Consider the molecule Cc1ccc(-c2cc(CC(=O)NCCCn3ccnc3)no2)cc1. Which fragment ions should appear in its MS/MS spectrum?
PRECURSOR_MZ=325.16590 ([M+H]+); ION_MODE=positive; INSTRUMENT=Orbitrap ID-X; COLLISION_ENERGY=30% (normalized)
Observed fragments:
Peak m/z | 137.07062 | 200.07039 | 229.09691 | 239.11760 | 257.12820 | 325.16486
RelativeIntensity | 0.09 | 0.12 | 0.10 | 0.08 | 1.00 | 0.03
assignment | C7H9N2O+ | C12H10NO2+ | C13H13N2O2+ | C15H15N2O+ | C15H17N2O2+ | C18H21N4O2+
